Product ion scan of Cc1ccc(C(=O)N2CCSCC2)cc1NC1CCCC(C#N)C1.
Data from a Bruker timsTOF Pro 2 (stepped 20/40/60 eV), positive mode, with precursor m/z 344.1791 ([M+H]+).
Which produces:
77.040 3 C6H5+
79.055 4 C6H7+
106.066 13 C7H8N+
213.140 19 C14H17N2+
241.135 100 C15H17N2O+
344.180 10 C19H26N3OS+
Collision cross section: 185.2
